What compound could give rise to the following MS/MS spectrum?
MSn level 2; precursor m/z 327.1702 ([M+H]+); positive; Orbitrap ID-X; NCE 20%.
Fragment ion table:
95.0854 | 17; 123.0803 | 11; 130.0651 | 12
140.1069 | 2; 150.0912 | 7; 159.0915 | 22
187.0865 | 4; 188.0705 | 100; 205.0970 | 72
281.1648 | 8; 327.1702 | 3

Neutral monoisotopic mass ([M+H]+): 327.1702 - 1.0073 = 326.1629 Da
Neutral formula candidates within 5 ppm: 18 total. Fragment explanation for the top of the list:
C19H22N2O3 -0.4 ppm, 100%
C9H20F2N8O3 +0.9 ppm, 92%
C13H23N6O2P +2.8 ppm, 97%
C12H19FN8O2 +4.4 ppm, 97%
On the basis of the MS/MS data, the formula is C19H22N2O3 (-0.4 ppm; 10 rings and double bonds).
Observed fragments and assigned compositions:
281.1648 C18H21N2O+, loss of formic acid (or H2O + CO) (CH2O2)
205.0970 C11H13N2O2+, loss of C8H10O
188.0705 C11H10NO2+, loss of C8H13NO
187.0865 C11H11N2O+, loss of C8H12O2
159.0915 C10H11N2+, loss of C9H12O3; tryptophan immonium
150.0912 C9H12NO+, loss of C10H11NO2
130.0651 C9H8N+, loss of C10H15NO3; indolylmethyl (quinolinium)
123.0803 C8H11O+, loss of C11H12N2O2
95.0854 C7H11+, loss of C12H12N2O3
This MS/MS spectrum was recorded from C(=O)(O)C(Cc1c[nH]c2ccccc12)NC(=O)CC1=CCCCC1, which has the formula C19H22N2O3.
